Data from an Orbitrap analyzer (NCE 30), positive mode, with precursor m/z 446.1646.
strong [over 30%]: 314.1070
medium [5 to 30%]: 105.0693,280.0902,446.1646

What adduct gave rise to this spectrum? [M+H]+. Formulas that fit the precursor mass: C24H23N5O2S (+0.2 ppm), C18H30F3NO4S2 (+1.1 ppm), C19H18F3N9O (-3.0 ppm), C15H28F5NO6S (+3.5 ppm), C18H25ClF5N3O2 (+4.0 ppm); 96 CHNOPSFCl formulas within 5 ppm. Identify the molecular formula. C24H23N5O2S. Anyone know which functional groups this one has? amide; benzene ring; thiophene; pyrazole; pyrimidine. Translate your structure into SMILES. Cc1cccc(CC(=O)Nc2cc(-c3cccs3)nn2-c2nc(=O)c3c([nH]2)CCCC3)c1.
